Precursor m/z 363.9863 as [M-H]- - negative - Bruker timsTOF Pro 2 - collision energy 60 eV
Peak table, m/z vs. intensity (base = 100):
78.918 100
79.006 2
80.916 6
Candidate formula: C12H16BrNO5S
Precursor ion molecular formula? C12H15BrNO5S-
Anything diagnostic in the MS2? 78.918 = bromide
Proposed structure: O=S(=O)(NC1CCOC2(CCOC2)C1)c1ccc(Br)o1
